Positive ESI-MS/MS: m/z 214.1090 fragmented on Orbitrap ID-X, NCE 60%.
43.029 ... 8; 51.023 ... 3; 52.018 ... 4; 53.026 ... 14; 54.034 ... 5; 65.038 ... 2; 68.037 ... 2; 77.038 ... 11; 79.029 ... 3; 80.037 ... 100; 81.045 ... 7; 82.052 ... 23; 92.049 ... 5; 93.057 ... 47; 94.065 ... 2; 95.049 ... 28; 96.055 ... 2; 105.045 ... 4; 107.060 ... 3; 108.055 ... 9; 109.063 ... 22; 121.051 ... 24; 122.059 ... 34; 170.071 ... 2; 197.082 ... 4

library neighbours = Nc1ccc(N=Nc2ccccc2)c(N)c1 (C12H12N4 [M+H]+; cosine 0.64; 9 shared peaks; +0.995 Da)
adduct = [M+H]+
candidate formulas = C11H11N5 (+1.3 ppm), C7H16FNO5 (+2.2 ppm), C8H12FN5O (-4.1 ppm)
formula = C11H11N5
precursor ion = C11H12N5+
fragments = 122.059 C5H6N4+; 121.051 C5H5N4+; 109.063 C5H7N3+
rdbe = 9
class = Pyridines and derivatives / Aminopyridines and derivatives
smiles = Nc1ccc(N=Nc2ccccc2)c(N)n1
name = phenazopyridine
